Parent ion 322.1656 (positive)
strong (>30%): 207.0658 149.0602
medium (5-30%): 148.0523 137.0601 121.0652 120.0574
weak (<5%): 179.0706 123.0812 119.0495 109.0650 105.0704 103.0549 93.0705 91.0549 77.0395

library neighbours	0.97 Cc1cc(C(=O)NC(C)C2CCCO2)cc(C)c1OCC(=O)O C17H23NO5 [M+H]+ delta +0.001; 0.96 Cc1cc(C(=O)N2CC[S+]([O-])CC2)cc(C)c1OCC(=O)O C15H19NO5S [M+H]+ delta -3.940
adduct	[M+H]+
formula	C17H23NO5
fragments	207.0658 C11H11O4+, 149.0602 C9H9O2+, 148.0523 C9H8O2+
groups	carboxylic acid, amide, benzene ring
smiles	Cc1cc(C(=O)N2CCOCCC2C)cc(C)c1OCC(=O)O
name	2-[2,6-dimethyl-4-(5-methyl-1,4-oxazepane-4-carbonyl)phenoxy]acetic acid
instrument	Bruker timsTOF Pro 2
collision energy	40 eV
ccs	178.2
